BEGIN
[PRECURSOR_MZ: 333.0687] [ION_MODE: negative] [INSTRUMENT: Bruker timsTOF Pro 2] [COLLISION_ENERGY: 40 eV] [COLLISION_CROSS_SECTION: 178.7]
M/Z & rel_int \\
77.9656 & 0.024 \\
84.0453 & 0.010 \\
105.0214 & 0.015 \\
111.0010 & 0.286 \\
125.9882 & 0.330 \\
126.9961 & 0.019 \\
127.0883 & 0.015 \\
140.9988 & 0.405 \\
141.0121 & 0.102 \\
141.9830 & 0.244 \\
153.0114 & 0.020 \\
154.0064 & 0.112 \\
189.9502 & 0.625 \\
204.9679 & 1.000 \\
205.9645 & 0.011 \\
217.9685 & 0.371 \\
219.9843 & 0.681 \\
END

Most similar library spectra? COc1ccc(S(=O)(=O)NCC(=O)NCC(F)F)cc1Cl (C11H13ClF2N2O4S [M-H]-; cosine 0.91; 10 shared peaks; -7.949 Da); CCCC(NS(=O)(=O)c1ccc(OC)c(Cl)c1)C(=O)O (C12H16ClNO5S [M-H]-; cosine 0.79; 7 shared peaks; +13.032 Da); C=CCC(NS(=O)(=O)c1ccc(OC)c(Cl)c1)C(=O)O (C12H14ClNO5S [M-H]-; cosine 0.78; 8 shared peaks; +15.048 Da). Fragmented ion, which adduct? [M-H]-. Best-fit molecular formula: C13H19ClN2O4S. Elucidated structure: COc1ccc(S(=O)(=O)NCCCC(=O)N(C)C)cc1Cl.
